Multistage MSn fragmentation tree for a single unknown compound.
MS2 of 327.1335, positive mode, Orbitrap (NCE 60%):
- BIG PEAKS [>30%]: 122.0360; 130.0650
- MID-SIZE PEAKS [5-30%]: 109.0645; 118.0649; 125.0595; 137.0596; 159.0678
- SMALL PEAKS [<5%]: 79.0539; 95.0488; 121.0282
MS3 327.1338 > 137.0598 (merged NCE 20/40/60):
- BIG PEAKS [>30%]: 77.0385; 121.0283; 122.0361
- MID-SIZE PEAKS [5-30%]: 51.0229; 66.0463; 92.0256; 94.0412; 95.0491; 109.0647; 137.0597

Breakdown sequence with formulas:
C18H19N2O4+ -(C10H10N2O2)-> C8H9O2+
Name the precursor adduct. [M+H]+. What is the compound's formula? C18H18N2O4. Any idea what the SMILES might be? COc1ccccc1OCC(=O)N1c2ccccc2CC1C(N)=O.
